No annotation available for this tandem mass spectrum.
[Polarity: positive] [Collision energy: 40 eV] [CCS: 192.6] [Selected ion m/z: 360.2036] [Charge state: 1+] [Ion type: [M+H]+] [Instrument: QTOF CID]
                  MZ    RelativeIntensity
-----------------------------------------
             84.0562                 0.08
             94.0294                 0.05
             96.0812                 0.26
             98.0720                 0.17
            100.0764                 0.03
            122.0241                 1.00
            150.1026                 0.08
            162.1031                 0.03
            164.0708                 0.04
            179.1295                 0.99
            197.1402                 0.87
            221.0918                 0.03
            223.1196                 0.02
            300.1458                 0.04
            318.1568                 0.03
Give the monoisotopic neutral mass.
359.1957
What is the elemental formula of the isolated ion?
C18H26N5O3+
Label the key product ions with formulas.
197.1402 C9H17N4O+; 179.1295 C9H15N4+; 122.0241 C6H4NO2+; 98.0720 C4H8N3+; 96.0812 C6H10N+
Peak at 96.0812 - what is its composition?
C6H10N+
Determine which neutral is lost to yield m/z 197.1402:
C9H9NO2
Formula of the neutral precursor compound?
C18H25N5O3
Unsaturation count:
9
Substructures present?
amide; alcohol; pyridine; piperidine
Structure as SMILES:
CC(C)Oc1ccc(C(=O)N2CCCC(O)(Cc3nncn3C)C2)cn1
